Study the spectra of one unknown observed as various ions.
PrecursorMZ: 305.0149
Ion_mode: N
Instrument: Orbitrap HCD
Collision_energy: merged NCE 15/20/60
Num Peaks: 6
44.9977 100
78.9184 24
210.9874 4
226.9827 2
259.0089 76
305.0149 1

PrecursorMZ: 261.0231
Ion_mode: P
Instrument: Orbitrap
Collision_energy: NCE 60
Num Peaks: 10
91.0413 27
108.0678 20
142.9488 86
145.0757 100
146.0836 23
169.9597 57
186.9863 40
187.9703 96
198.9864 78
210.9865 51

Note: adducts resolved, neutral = 260.0167 from 305.0149 as [M+HCOO]-; 260.0158 from 261.0231 as [M+H]+.
FORMULA	C9H13BrN2O2
FRAGMENTS	from the [M+H]+ precursor, 210.9865 C8H8BrN2+; 198.9864 C7H8BrN2+; 186.9863 C6H8BrN2+; 169.9597 C6H5BrN+; 145.0757 C9H9N2+
SMILES	Cc1nc(NC(CO)CO)ccc1Br
